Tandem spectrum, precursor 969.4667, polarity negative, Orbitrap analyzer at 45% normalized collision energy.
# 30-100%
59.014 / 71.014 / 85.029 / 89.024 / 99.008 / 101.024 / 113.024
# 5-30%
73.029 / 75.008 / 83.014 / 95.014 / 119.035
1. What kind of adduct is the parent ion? [M-H]-
2. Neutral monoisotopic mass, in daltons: 970.4773
3. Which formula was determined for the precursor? C48H73O20-
4. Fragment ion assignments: 101.024 C4H5O3-; 99.008 C4H3O3-; 71.014 C3H3O2-
5. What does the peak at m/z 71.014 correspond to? C3H3O2-
6. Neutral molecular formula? C48H74O20
7. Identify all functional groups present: carboxylic acid, alcohol, glycoside
8. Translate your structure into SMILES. CC1(C)CC2C3=CCC4C5(C)CCC(OC6OC(C(=O)O)C(O)C(O)C6OC6OC(CO)C(O)C(O)C6O)C(C)(C)C5CCC4(C)C3(C)C=CC2(C(=O)O)CC1OC1OC(CO)C(O)C(O)C1O
